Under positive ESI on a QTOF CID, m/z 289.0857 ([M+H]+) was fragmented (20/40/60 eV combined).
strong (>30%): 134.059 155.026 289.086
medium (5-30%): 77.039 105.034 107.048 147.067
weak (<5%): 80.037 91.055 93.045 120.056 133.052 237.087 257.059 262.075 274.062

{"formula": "C14H13ClN4O", "smiles": "COc1ccc(CNc2cnc3[nH]ncc3c2)cc1Cl"}
